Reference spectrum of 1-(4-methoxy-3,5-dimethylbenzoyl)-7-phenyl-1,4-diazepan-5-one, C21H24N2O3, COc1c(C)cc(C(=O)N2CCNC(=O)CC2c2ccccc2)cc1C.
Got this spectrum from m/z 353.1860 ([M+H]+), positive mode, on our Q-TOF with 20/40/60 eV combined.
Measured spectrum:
205.1340:6[C12H17N2O+] 173.1079:8[C11H13N2+] 163.0761:100[C10H11O2+] 131.0497:6[C9H7O+] 105.0703:23[C8H9+] 103.0547:10[C8H7+] 91.0547:6[C7H7+] 79.0543:7[C6H7+]
